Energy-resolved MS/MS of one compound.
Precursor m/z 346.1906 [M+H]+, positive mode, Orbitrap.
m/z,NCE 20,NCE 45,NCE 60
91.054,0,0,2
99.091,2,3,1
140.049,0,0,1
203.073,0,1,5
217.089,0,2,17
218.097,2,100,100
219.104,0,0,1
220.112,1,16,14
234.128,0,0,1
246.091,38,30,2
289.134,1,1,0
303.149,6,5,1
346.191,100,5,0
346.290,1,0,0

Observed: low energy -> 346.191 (C22H24N3O+) base peak; high energy -> 218.097 (C16H12N+) base peak.
FRAGMENTS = 246.091 C17H12NO+, 220.112 C16H14N+, 218.097 C16H12N+, 217.089 C16H11N+
FORMULA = C22H23N3O
SMILES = Cc1cccc(-c2cc(C(=O)N3CCN(C)CC3)c3ccccc3n2)c1
